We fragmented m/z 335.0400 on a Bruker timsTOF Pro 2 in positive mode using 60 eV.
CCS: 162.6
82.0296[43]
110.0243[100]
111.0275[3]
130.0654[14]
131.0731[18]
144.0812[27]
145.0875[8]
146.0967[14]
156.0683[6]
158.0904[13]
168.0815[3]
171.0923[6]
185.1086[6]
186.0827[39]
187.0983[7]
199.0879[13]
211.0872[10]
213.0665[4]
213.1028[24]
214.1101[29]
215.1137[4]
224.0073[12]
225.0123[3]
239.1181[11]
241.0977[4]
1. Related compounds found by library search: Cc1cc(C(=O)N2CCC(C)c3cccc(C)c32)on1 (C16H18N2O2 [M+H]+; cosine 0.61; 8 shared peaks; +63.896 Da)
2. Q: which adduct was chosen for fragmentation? [M+H]+
3. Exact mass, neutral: 334.0317
4. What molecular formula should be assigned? C15H15BrN2O2
5. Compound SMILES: c12c(Br)cc(C)cc1CCCN2C(=O)c1coc(C)n1
